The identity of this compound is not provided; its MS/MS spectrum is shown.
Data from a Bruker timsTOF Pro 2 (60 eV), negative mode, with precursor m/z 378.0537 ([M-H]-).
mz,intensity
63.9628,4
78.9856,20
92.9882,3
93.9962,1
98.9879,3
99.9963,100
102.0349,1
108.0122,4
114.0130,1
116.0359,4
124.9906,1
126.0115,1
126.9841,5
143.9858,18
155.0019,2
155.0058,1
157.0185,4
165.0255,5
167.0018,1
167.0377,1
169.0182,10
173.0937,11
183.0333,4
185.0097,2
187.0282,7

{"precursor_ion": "C13H17ClN3O6S-", "formula": "C13H18ClN3O6S", "groups": "carboxylic acid; amide; sulfonamide; morpholine; aryl chloride", "name": "2-(N-{[4-(4-chloro-1H-pyrrole-2-carbonyl)morpholin-2-yl]methyl}methanesulfonamido)acetic acid", "smiles": "C1(CN(CC(=O)O)S(C)(=O)=O)CN(C(=O)c2cc(Cl)c[nH]2)CCO1"}
